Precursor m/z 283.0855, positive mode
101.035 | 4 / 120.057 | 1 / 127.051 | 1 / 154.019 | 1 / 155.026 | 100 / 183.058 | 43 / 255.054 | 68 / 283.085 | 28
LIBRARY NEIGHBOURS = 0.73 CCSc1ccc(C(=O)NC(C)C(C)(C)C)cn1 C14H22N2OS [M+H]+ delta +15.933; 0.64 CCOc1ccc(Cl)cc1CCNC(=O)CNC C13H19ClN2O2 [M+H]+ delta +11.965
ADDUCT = [M+H]+
NEUTRAL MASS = 282.0771
CANDIDATE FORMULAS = C19H10N2O (-3.9 ppm), C13H15ClN2O3 (+3.9 ppm), C8H15FN4O4S (-5.6 ppm), C13H15ClF4 (-5.7 ppm), C16H11FN2O2 (-7.9 ppm); 35 CHNOPSFCl formulas within 10 ppm
FORMULA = C13H15ClN2O3
FRAGMENTS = 255.054 C11H12ClN2O3+, 183.058 C10H12ClO+, 155.026 C8H8ClO+, 101.035 C3H5N2O2+
SMILES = CCOc1ccc(Cl)cc1CCN1C(=O)CNC1=O
INSTRUMENT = Bruker timsTOF Pro 2
COLLISION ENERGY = 20 eV
